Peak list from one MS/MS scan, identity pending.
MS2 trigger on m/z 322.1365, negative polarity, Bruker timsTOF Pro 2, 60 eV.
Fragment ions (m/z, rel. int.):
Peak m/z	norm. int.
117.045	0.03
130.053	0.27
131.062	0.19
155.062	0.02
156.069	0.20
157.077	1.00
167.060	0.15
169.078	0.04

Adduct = [M-H]-
Neutral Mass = 323.1434
Precursor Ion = C19H17FN3O-
Fragments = 157.077 C10H9N2-, 156.069 C10H8N2-, 130.053 C8H6N2-
Formula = C19H18FN3O
Rdbe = 12
Groups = amide; benzene ring; pyrrolidine; imidazole; aryl fluoride
Smiles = c1cc(C(=O)N2CCCC2c2nc3ccccc3[nH]2)cc(F)c1C
